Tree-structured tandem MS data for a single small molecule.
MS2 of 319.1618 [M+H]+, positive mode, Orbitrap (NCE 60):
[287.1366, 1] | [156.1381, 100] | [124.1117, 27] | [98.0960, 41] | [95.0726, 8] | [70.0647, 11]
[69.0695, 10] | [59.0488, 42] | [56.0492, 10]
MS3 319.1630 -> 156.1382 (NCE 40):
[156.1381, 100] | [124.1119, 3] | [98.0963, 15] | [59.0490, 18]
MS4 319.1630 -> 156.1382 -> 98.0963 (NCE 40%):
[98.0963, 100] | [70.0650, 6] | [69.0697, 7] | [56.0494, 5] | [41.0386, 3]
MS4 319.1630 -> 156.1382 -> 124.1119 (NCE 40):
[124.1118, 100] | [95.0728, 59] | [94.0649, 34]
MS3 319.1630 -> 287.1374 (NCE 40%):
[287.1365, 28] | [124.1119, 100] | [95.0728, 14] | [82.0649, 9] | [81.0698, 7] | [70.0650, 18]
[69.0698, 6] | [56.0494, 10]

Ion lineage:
C15H22F3N2O2+ -(C6H4F3NO)-> C9H18NO+ -(C3H6O)-> C6H12N+
C15H22F3N2O2+ -(C6H4F3NO)-> C9H18NO+ -(CH4O)-> C8H14N+
C15H22F3N2O2+ -(CH4O)-> C14H18F3N2O+
{"formula": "C15H21F3N2O2", "smiles": "COCCN1CCC(COc2cccc(C(F)(F)F)n2)CC1"}
